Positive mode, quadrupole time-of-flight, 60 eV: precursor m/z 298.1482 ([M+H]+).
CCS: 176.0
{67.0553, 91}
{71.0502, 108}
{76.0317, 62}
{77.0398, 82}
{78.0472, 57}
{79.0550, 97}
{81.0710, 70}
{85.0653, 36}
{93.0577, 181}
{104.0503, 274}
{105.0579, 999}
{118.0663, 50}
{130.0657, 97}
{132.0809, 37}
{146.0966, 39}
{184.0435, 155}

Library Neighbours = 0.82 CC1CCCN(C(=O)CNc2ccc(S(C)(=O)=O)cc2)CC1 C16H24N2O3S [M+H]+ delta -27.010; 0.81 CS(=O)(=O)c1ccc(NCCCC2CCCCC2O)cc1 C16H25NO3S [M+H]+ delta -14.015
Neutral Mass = 297.1399
Candidate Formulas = C15H23NO3S (+3.6 ppm), C16H16FN5 (+6.6 ppm), C10H21F2N5OS (-8.6 ppm); 20 CHNOPSFCl formulas within 10 ppm
Formula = C15H23NO3S
Smiles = CS(=O)(=O)c1ccc(NCCCC2CCCCO2)cc1
